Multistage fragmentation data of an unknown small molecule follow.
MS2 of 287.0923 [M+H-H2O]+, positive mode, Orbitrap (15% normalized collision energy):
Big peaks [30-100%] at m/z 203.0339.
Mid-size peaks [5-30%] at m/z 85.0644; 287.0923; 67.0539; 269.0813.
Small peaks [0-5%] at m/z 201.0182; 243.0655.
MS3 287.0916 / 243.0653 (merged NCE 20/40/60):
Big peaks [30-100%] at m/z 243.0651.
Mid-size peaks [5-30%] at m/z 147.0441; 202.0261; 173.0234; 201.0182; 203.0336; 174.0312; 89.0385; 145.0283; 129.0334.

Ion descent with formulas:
C16H15O5+, minus C2H4O gives C14H11O4+
FORMULA: C16H16O6
SMILES: CC(C)(O)C(O)COc1c2occc2cc2ccc(=O)oc12
NAME: Heraclenol
